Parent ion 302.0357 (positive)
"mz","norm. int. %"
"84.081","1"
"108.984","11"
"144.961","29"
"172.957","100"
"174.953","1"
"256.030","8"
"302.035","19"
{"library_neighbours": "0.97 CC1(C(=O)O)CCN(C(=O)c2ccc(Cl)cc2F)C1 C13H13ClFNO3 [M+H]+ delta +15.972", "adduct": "[M+H]+", "neutral_mass": "301.0272", "formula": "C13H13Cl2NO3", "precursor_ion": "C13H14Cl2NO3+", "smiles": "CC1(C(=O)O)CCN(C(=O)c2ccc(Cl)cc2Cl)C1", "instrument": "Bruker timsTOF Pro 2", "collision_energy": "stepped 20/40/60 eV"}
